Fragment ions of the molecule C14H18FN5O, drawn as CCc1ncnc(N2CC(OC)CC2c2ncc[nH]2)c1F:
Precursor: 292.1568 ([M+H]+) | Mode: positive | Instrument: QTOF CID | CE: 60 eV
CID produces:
high: m/z 78.035 119.061 124.044 [C6H5FN2+] 151.055 166.078 [C8H9FN3+] 177.070 192.094 [C10H11FN3+]
mid: m/z 126.059 [C6H7FN2+] 149.052 [C8H6FN2+] 150.055 154.078 [C7H9FN3+] 176.063 [C9H7FN3+]
CCS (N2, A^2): 167.0
